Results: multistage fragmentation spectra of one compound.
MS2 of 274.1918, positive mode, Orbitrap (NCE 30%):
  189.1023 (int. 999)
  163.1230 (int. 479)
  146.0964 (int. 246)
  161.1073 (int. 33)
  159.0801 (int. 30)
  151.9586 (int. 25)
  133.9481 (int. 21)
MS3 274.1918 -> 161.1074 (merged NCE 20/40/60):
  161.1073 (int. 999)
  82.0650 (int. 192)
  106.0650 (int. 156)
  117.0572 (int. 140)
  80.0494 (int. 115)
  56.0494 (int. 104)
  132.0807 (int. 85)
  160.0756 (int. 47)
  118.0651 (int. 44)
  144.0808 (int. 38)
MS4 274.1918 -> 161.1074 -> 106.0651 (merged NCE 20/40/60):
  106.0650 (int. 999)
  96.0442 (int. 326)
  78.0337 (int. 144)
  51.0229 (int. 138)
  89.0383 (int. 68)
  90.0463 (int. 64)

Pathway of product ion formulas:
C16H24N3O+ -(C6H11NO)-> C10H13N2+ -(C3H5N)-> C7H8N+
adduct: [M+H]+
formula: C16H23N3O
smiles: O=C(NC1CCCC1)N1CCC(c2ccccn2)CC1
name: N-cyclopentyl-4-(pyridin-2-yl)piperidine-1-carboxamide
